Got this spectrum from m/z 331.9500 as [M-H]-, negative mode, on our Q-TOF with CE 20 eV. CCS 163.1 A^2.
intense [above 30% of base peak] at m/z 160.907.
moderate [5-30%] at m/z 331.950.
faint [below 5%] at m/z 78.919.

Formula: C13H8BrN3OS
Smiles: c1cnc2cc(NC(=O)c3sccc3Br)ccc2n1
